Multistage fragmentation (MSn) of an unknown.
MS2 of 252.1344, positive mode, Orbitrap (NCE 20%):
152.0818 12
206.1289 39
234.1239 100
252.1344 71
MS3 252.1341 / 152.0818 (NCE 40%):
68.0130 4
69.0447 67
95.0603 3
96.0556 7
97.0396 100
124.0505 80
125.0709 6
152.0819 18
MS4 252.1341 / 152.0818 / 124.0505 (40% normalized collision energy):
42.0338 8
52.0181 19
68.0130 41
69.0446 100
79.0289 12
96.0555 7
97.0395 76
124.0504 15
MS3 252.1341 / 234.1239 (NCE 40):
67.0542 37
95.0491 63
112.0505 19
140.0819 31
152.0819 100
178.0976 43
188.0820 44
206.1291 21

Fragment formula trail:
C12H18N3O3+, minus C5H8O2 gives C7H10N3O+, minus C2H4 gives C5H6N3O+
C12H18N3O3+, minus H2O gives C12H16N3O2+
{"adduct": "[M+H]+", "formula": "C12H17N3O3", "smiles": "CCn1ccnc(N2CCC(C(=O)O)CC2)c1=O"}
